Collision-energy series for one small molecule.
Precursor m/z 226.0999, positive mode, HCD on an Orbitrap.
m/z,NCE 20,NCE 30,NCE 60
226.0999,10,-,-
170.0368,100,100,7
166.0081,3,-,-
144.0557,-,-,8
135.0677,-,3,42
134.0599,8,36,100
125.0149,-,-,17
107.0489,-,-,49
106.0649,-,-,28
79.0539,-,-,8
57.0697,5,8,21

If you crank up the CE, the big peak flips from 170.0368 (C8H9ClNO+) to 134.0599 (C8H8NO+).
1. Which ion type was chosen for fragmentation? [M+H-H2O]+
2. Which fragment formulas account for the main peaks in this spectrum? 170.0368 C8H9ClNO+, 135.0677 C8H9NO+, 134.0599 C8H8NO+, 125.0149 C7H6Cl+, 107.0489 C7H7O+, 106.0649 C7H8N+, 57.0697 C4H9+
3. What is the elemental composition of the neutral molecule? C12H18ClNO2
4. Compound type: Benzenoids > Phenols > Halophenols
5. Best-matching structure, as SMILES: CC(C)(C)NCC(O)c1ccc(O)cc1Cl
6. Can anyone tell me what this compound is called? Hoku-81
